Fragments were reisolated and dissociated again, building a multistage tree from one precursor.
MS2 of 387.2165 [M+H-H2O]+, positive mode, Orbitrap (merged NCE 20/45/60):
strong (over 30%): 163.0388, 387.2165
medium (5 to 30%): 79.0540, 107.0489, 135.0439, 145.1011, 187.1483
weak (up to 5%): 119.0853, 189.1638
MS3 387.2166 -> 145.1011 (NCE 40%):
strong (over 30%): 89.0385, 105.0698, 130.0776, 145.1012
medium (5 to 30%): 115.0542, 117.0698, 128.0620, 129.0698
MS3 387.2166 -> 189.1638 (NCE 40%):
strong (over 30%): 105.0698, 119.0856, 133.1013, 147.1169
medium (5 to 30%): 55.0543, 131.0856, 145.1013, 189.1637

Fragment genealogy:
C23H31O5+ -(C12H18O5)-> C11H13+
C23H31O5+ -(C9H10O5)-> C14H21+
Question: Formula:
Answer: C23H32O6
Question: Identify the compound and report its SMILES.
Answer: CC1CCC2C(C)(C)C(O)C(O)CC2(C)C12Cc1c(O)cc(CO)c(C=O)c1O2
Question: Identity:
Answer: Mer NF5003B
